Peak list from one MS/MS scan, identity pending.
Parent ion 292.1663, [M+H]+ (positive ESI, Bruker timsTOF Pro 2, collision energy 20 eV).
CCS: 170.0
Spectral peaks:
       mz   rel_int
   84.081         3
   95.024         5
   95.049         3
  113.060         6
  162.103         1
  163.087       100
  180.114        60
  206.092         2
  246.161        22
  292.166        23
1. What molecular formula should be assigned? C15H21N3O3
2. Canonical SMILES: CC(NC(=O)c1ccn(C2CCCC2)n1)(C(=O)O)C1CC1
